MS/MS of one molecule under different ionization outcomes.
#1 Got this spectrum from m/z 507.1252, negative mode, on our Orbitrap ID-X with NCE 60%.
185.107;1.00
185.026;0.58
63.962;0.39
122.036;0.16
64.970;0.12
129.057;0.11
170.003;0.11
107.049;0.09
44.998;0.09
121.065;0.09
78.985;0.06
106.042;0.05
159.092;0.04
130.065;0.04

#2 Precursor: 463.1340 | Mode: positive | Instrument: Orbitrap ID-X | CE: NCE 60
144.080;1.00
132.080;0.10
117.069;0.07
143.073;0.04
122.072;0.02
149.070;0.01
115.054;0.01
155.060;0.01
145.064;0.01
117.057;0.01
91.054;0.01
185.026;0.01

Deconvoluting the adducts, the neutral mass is 462.1270 from 507.1252 as [M+HCOO]-, 462.1267 from 463.1340 as [M+H]+.
FORMULA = C22H26N2O5S2
FRAGMENTS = from the [M+H]+ precursor, 144.080 C10H10N+; 143.073 C10H9N+; 132.080 C9H10N+
SMILES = COc1ccc(S(=O)(=O)C2CS(=O)(=O)CC2NCCc2c[nH]c3ccccc23)cc1C
